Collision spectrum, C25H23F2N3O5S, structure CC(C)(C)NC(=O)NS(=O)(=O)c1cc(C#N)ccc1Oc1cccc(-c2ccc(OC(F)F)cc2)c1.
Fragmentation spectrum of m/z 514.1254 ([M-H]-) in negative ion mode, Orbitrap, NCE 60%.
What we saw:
65.0267 3 C4H3N-
77.9650 4 NO2S-
89.0266 30 C6H3N-
97.0767 3 C5H9N2-
105.0215 2
117.0216 100 C7H3NO-
118.0294 9 C7H4NO-
133.0164 51
143.0246 10
167.0499 3
180.9833 4
215.0507 8
221.9971 11
235.0567 11
